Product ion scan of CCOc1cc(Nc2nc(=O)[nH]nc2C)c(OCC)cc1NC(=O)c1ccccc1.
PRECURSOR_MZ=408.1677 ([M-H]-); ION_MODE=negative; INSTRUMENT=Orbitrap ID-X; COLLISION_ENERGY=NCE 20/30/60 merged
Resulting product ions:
#m/z,相対強度,帰属
408.1664,100,C21H22N5O4-
334.0932,77,C17H12N5O3-
350.0880,58,C17H12N5O4-
241.0610,23,
41.9980,16,CNO-
333.0852,14,
276.0648,11,
202.0375,11,
120.0448,10,C7H6NO-
256.0466,10,
201.0298,9,
279.0769,9,
362.1244,8,C19H16N5O3-
229.0357,7,
266.0564,7,
351.0955,6,C17H13N5O4-
